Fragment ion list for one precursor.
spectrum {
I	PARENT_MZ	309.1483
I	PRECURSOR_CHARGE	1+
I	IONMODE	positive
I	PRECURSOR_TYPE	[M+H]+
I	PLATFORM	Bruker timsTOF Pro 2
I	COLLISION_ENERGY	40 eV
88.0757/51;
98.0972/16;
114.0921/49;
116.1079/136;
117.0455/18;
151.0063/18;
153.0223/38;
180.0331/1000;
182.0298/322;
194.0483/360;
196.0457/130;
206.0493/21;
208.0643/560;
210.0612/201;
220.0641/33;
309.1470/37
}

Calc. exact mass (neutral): 308.1404
Calculated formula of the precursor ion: C15H22ClN4O+
Formula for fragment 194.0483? C9H9ClN3+
Going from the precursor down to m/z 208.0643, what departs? C5H11NO
What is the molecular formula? C15H21ClN4O
Title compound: 5-chloro-2-[4-(1-hydroxypropan-2-yl)-1,4-diazepan-1-yl]-4-methylpyridine-3-carbonitrile
Compound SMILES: Cc1c(Cl)cnc(N2CCCN(C(C)CO)CC2)c1C#N
